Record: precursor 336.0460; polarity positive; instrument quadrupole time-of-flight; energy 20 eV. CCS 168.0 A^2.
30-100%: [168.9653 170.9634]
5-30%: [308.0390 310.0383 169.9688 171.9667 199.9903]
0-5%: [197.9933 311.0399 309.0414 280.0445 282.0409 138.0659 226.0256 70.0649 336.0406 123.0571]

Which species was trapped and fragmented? [M+H]+. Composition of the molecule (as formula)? C13H14BrN5O. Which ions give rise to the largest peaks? 197.9933 C8H9BrN+; 168.9653 C7H6Br+. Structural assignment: c1cccc(Br)c1CN(C(=O)Cn1cnnn1)C1CC1.
